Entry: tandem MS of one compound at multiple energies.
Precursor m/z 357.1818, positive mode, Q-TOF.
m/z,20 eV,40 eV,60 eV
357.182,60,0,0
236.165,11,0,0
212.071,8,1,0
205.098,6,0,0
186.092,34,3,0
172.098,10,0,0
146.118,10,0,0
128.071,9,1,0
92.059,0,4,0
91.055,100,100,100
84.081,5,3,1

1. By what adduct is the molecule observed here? [M+H]+
2. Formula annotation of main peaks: 186.092 C12H12NO+; 91.055 C7H7+
3. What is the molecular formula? C20H24N2O4
4. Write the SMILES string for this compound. O=C(c1ccc(OCc2ccccc2)nc1)N1CCCC(OCCO)C1
